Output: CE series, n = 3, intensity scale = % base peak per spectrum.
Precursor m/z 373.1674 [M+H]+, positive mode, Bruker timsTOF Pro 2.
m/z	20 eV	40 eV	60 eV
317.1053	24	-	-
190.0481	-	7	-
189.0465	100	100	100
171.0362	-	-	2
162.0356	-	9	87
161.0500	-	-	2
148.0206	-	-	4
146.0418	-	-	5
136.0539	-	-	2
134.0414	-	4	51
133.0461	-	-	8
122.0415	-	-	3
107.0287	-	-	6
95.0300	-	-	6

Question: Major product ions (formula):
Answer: 317.1053 C15H14FN4O3+, 189.0465 C10H6FN2O+
Question: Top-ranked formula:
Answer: C19H21FN4O3
Question: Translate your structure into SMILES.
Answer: CC(C)(C)OCc1cc(CNC(=O)c2c[nH]nc2-c2ccc(F)cc2)no1
